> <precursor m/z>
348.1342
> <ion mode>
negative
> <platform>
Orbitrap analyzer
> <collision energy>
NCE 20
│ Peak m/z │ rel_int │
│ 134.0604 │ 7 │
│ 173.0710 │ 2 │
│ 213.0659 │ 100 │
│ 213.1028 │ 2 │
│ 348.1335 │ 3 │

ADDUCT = [M-H]-
FORMULA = C20H19N3O3
SMILES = CCc1nc(OCC(=O)Nc2cccc(C(C)=O)c2)c2ccccc2n1
